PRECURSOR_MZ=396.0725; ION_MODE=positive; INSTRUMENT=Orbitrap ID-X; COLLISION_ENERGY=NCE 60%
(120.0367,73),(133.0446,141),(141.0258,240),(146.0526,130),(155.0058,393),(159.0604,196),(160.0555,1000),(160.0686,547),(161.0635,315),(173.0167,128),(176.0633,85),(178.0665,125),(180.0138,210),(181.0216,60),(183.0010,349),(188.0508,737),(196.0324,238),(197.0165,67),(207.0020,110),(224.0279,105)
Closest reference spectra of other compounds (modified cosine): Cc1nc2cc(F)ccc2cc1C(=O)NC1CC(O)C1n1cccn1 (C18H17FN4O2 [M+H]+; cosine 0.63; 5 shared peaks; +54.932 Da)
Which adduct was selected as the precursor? [M+H]+
Formulas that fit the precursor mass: C18H13ClF3N3O2 (+1.0 ppm), C14H15ClN7O3P (-2.6 ppm), C14H15F2NO10 (-3.0 ppm), C9H17F3N5O5PS (+3.1 ppm); 93 CHNOPSFCl formulas within 5 ppm
Candidate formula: C18H13ClF3N3O2
What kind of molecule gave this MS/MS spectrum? Organoheterocyclic compounds > Diazines > Pyrimidines and pyrimidine derivatives
What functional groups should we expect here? ester; methoxy; benzene ring; pyridine; aryl fluoride; aryl chloride
In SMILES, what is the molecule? n1cc(F)cc(F)c1C1=NC(c2ccc(F)cc2Cl)C(C(=O)OC)=C(C)N1
Which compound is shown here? Bay 41-4109 racemate
